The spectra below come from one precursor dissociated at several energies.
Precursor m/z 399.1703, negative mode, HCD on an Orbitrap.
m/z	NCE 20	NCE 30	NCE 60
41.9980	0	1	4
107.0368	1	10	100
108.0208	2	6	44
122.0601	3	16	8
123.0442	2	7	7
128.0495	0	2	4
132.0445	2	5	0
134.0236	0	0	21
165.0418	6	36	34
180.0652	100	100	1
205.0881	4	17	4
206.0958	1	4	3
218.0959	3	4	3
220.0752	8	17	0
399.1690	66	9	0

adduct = [M-H]-
fragments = 220.0752 C15H10NO-, 180.0652 C9H10NO3-, 165.0418 C8H7NO3-, 134.0236 C7H4NO2-, 122.0601 C7H8NO-, 108.0208 C6H4O2-
formula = C25H24N2O3
smiles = COc1ccc(OCC(=O)NCC(c2ccccc2)c2c[nH]c3ccccc23)cc1
